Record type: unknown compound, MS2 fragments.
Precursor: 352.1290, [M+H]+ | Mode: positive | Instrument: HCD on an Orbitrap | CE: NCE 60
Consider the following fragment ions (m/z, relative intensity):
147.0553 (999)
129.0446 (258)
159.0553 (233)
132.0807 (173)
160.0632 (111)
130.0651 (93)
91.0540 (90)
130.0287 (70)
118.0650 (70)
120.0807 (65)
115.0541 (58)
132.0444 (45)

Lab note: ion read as [M+H]+, so M = 352.1290 - 1.0073 = 351.1217 Da.
We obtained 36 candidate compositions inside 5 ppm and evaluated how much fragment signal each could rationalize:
C19H17N3O4 -0.5 ppm, 100%
C14H18ClN7O2 +1.9 ppm, 100%
C13H18N7O3P +2.4 ppm, 100%
C12H17N9O2S -2.5 ppm, 100%
Tied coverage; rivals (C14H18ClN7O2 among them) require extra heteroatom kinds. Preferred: C19H17N3O4, -0.5 ppm, RDBE 13.
Key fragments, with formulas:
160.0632 C9H8N2O+, loss of C10H10NO3
159.0553 C9H7N2O+, loss of C10H11NO3
147.0553 C8H7N2O+, loss of C11H11NO3
132.0807 C9H10N+, loss of C10H8N2O4
129.0446 C8H5N2+, loss of C11H13NO4
Observed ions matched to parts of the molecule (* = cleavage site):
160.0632 *Cn1cnc2ccccc2c1=O
159.0553 *Cn1cnc2ccccc2c1=O
147.0553 *n1cnc2ccccc2c1=O
Formula C19H17N3O4 - structure C(=O)(Cn1cnc2ccccc2c1=O)NC(Cc1ccccc1)C(=O)O.
